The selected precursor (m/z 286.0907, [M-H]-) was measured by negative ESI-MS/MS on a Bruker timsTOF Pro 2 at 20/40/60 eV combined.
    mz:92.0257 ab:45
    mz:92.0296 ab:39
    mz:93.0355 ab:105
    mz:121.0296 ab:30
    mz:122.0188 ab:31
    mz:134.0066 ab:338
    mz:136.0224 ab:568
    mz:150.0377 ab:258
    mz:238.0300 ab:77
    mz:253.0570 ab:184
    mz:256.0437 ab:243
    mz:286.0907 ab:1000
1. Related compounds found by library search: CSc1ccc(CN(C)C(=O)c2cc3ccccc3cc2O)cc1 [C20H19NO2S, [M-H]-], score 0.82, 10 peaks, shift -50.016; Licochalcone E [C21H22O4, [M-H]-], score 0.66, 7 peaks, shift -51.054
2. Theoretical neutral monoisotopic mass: 287.0980
3. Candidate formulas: C16H17NO2S (-0.1 ppm), C10H23Cl2N3S (-3.5 ppm), C10H20Cl2FN3O (+4.3 ppm), C11H17F4NOS (+4.5 ppm), C11H12F3N5O (-4.9 ppm); 32 CHNOPSFCl formulas within 10 ppm
4. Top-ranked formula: C16H17NO2S
5. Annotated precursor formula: C16H16NO2S-
6. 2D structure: c1(O)ccccc1C(=O)N(C)Cc1ccc(SC)cc1
